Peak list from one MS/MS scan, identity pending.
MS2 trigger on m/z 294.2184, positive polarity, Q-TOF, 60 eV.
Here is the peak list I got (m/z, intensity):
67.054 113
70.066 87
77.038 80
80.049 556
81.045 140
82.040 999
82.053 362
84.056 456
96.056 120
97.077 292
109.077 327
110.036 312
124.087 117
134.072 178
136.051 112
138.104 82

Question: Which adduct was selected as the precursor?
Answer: [M+H]+
Question: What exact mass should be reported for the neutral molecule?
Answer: 293.2103
Question: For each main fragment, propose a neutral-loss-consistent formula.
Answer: 134.072 C7H8N3+; 124.087 C6H10N3+; 109.077 C6H9N2+; 80.049 C5H6N+; 67.054 C5H7+
Question: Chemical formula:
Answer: C16H27N3O2
Question: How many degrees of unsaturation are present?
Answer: 5
Question: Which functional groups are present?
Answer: amide; pyrazole
Question: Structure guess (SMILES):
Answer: CC(C)Cn1ncc(NC(=O)CCC2CCO2)c1C(C)C
Question: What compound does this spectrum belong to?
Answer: N-[1-(2-methylpropyl)-5-(propan-2-yl)-1H-pyrazol-4-yl]-3-(oxetan-2-yl)propanamide
